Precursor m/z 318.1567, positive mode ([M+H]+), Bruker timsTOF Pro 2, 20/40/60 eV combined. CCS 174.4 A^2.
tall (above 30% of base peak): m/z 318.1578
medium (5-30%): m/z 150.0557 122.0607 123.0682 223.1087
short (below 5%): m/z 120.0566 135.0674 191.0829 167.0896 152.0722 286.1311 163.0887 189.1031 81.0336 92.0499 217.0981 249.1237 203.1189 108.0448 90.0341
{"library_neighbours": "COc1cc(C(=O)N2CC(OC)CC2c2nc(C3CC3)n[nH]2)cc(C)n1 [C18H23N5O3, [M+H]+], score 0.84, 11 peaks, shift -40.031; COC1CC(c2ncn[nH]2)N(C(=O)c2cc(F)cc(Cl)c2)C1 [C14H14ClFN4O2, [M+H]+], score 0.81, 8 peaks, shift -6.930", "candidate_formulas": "C12H20FN5O4 (-1.6 ppm), C15H19N5O3 (+2.0 ppm), C10H25FN3O5P (-6.8 ppm), C12H25F2NO4S (+6.9 ppm), C12H23N5O3S (-8.6 ppm); 31 CHNOPSFCl formulas within 10 ppm", "formula": "C15H19N5O3", "smiles": "[nH]1ncnc1C1CC(OC)CN1C(=O)c1cc(C)nc(OC)c1"}
